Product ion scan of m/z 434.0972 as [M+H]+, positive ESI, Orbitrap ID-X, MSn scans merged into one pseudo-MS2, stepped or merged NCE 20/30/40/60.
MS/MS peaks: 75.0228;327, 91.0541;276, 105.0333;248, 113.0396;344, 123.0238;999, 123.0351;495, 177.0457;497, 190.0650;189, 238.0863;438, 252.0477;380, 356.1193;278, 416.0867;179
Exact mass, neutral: 433.0896. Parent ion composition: C23H17FN3O3S+. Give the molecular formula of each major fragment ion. 416.0867 C23H15FN3O2S+, 252.0477 C15H10NOS+, 238.0863 C15H12NO2+, 190.0650 C14H8N+, 105.0333 C7H5O+, 75.0228 C6H3+. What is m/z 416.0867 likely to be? C23H15FN3O2S+. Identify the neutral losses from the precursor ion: H2O (water) to 416.0867. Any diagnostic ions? 105.0333 = benzoyl. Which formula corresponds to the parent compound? C23H16FN3O3S. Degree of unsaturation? 17. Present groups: amide; ketone; thioether; benzene ring; aryl fluoride. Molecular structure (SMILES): O=C(CSc1nnc(-c2cccc(F)c2)o1)Nc1ccccc1C(=O)c1ccccc1.
